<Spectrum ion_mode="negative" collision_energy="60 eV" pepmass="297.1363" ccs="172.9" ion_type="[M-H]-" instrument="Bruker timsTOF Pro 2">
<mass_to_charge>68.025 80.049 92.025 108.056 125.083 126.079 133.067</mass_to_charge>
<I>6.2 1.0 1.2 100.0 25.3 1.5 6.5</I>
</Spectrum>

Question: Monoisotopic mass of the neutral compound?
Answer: 298.1430
Question: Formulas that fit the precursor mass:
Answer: C10H24Cl2N6 (-1.3 ppm), C13H19FN4O3 (-1.8 ppm), C16H18N4O2 (+2.0 ppm), C16H26OS2 (+3.6 ppm), C13H24F2O3S (+7.2 ppm); 28 CHNOPSFCl formulas within 10 ppm
Question: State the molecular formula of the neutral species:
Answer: C16H18N4O2
Question: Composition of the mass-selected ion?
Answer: C16H17N4O2-
Question: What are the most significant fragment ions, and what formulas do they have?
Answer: 133.067 C9H9O-; 125.083 C5H9N4-; 108.056 C5H6N3-; 68.025 C2H2N3-
Question: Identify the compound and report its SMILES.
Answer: Cc1ccc2occ(CC(=O)NC(C)(C)c3nnc[nH]3)c2c1
